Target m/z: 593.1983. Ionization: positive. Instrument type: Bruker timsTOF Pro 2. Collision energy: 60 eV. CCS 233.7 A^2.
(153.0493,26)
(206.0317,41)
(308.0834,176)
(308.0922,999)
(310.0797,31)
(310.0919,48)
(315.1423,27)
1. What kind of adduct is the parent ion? [2M+Na]+
2. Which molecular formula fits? C13H19NO4S
3. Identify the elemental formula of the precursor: C26H38N2NaO8S2+
